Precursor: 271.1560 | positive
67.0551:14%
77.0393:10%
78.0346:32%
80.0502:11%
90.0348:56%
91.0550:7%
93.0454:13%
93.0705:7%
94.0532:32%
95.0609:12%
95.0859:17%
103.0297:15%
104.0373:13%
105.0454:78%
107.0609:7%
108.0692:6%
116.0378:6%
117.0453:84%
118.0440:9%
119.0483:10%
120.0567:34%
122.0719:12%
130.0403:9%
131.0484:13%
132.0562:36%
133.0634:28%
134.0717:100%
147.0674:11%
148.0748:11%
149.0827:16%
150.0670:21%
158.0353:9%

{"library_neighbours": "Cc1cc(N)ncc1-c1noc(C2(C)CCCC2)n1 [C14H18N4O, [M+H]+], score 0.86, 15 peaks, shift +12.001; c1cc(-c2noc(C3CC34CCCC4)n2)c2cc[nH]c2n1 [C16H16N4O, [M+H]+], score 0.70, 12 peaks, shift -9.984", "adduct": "[M+H]+", "formula": "C15H18N4O", "fragments": "134.0717 C7H8N3+, 132.0562 C7H6N3+, 117.0453 C7H5N2+, 105.0454 C6H5N2+, 95.0859 C7H11+, 94.0532 C5H6N2+, 90.0348 C6H4N+, 78.0346 C5H4N+", "rdbe": "9", "smiles": "c1(-c2cnc(N)cc2C)noc(C2CCCC23CC3)n1", "instrument": "Bruker timsTOF Pro 2", "collision_energy": "60 eV", "ccs": "173.1"}
